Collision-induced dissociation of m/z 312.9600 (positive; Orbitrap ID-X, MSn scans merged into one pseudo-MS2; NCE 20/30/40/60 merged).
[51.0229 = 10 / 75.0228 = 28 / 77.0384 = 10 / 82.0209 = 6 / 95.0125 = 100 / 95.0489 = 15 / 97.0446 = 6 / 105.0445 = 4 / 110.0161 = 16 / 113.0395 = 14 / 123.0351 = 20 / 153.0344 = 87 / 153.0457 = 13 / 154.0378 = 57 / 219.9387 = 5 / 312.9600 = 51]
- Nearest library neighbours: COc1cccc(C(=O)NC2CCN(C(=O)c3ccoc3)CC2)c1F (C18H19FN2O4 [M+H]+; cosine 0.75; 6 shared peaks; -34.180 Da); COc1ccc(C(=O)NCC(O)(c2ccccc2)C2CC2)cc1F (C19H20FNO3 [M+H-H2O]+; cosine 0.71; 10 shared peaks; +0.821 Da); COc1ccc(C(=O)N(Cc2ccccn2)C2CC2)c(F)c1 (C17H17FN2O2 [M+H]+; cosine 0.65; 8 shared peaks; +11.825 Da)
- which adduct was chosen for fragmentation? [M+H]+
- Assigned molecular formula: C12H6Cl2N2O2S
- Major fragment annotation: 77.0384 C6H5+; 51.0229 C4H3+
- functional_groups: amide, benzene ring, furan, thiazole, aryl chloride
- Report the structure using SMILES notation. c1(Cl)ccc(Cl)c2nc(NC(=O)c3ccco3)sc12
